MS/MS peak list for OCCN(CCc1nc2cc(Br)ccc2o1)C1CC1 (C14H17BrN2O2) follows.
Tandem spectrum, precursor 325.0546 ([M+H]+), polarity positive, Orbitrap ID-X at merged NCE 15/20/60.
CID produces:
114.0910 (999), 70.0649 (125), 58.0650 (88), 325.0548 (49), 45.0334 (43)
